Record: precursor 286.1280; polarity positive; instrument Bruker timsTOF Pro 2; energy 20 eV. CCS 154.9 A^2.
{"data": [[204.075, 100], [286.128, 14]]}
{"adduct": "[M+H]+", "formula": "C12H14F3N5", "smiles": "Cc1cnn(CC(C)Nc2nccc(C(F)(F)F)n2)c1", "name": "N-[1-(4-methyl-1H-pyrazol-1-yl)propan-2-yl]-4-(trifluoromethyl)pyrimidin-2-amine"}
